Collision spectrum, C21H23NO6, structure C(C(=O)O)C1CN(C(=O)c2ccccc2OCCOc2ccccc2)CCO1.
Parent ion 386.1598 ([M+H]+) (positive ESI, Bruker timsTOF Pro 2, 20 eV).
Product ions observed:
**30-100%** 241.0866 / 386.1607
**5-30%** 95.0492 / 119.0495 / 123.0443
**0-5%** 147.0441
